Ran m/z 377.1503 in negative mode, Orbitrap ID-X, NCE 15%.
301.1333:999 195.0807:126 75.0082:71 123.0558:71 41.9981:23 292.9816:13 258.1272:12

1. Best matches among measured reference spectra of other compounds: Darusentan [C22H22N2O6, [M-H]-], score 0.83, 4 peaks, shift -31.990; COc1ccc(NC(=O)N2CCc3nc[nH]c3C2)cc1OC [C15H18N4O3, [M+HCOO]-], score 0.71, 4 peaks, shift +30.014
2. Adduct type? [M-H]-
3. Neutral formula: C22H22N2O4
4. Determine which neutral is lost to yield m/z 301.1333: C2H4O3
5. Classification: Benzene and substituted derivatives / Diphenylmethanes
6. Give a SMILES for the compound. COC(c1ccccc1)(c1ccccc1)C(Oc1nc(C)cc(C)n1)C(=O)O
7. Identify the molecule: Ambrisentan
